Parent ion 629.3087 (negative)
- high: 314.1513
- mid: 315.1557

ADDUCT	[2M-H]-
NEUTRAL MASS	315.1583
FORMULA	C17H21N3O3
FRAGMENTS	314.1513 C17H20N3O3-
INSTRUMENT	Bruker timsTOF Pro 2
COLLISION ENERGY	20 eV
CCS	253.3
